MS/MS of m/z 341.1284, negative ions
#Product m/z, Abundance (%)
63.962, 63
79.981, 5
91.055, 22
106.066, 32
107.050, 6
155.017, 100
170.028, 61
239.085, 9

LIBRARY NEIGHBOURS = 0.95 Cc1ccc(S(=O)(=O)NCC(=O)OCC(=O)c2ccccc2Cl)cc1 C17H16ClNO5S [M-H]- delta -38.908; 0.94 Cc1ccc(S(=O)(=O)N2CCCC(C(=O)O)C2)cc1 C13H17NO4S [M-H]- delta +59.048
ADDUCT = [M-H]-
CANDIDATE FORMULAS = C14H22N4O4S (-1.5 ppm), C16H29Cl2FS (+1.7 ppm), C18H14N8 (+4.5 ppm), C16H23ClF4O (-4.9 ppm); 33 CHNOPSFCl formulas within 5 ppm
FORMULA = C14H22N4O4S
FRAGMENTS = 170.028 C7H8NO2S-, 155.017 C7H7O2S-, 91.055 C7H7-, 79.981 H2NO2S-, 63.962 O2S-
GROUPS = ester, methoxy, sulfonamide, guanidine, benzene ring
SMILES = COC(=O)C(CCCN=C(N)N)NS(=O)(=O)c1ccc(C)cc1
NAME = Tame
INSTRUMENT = Orbitrap ID-X
COLLISION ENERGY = NCE 60
